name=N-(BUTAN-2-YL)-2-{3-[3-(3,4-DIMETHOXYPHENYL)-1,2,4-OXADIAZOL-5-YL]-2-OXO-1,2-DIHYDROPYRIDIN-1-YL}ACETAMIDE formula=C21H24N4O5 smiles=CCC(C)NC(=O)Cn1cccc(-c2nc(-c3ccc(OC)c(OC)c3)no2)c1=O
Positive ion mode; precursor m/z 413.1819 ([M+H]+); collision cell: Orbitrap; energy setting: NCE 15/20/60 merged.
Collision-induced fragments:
57.070 7
58.029 9
72.081 5
86.096 7
114.091 11
121.040 10
122.023 12
136.039 12
140.034 29
235.108 31
253.118 100
413.182 9
